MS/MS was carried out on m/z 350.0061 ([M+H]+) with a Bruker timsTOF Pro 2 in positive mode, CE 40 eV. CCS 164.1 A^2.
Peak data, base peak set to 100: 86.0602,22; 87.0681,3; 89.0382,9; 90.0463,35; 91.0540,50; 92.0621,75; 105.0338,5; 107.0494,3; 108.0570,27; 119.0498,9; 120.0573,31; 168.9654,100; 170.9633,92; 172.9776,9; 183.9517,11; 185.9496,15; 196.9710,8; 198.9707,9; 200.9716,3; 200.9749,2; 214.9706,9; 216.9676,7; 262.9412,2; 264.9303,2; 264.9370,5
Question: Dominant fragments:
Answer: 183.9517 C7H5BrO+, 168.9654 C7H6Br+, 120.0573 C8H8O+, 92.0621 C7H8+, 91.0540 C7H7+, 90.0463 C7H6+, 89.0382 C7H5+, 86.0602 C4H8NO+
Question: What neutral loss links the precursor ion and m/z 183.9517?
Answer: C5H12NO3S
Question: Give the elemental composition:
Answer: C12H16BrNO4S
Question: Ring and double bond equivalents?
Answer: 5
Question: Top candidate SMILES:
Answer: COc1cc(C)c(Br)cc1S(=O)(=O)N1CCOCC1
